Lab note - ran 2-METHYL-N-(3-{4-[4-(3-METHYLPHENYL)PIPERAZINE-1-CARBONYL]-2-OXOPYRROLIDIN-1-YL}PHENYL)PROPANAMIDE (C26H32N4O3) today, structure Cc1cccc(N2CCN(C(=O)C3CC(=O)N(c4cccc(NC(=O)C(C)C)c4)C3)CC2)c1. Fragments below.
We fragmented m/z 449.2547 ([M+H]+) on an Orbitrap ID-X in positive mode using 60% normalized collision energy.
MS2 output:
#,Product m/z,Int.,Annotation
1,71.0490,2,C4H7O+
2,91.0538,29,C7H7+
3,98.0597,6,C5H8NO+
4,121.0756,66,C7H9N2+
5,124.0755,3,C7H10NO+
6,126.0546,14,C6H8NO2+
7,134.0959,4,C9H12N+
8,135.0550,3,C7H7N2O+
9,174.1150,4,C11H14N2+
10,175.1228,14,C11H15N2+
11,177.1388,6,C11H17N2+
12,188.1067,5,C12H14NO+
13,191.1177,100,C11H15N2O+
14,231.1495,5,C14H19N2O+
15,259.1441,10,C15H19N2O2+
